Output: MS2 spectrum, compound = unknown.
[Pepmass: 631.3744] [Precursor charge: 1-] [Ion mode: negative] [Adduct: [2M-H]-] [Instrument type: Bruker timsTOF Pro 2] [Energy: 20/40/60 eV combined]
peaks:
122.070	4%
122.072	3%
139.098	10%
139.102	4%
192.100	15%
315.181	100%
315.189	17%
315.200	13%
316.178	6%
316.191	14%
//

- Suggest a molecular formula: C17H24N4O2
- Structure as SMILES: CCC(NC(=O)CC(C)c1cccc(OC)c1)c1nc(C)n[nH]1
